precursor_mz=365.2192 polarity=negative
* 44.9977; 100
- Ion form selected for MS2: [M+HCOO]-
- Neutral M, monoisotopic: 320.2212
- Candidate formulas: C17H28N4O2 (-0.7 ppm), C12H29ClN8 (+2.0 ppm), C16H32O6 (+3.5 ppm); 7 CHNOPSFCl formulas within 5 ppm
- Based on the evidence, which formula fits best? C17H28N4O2
- Does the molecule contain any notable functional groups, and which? amide; alcohol
- SMILES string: CC(O)c1cn(C2CN(C(=O)CCCC3CCCCC3)C2)nn1
- Which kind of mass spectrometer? Orbitrap ID-X
- CE: NCE 60
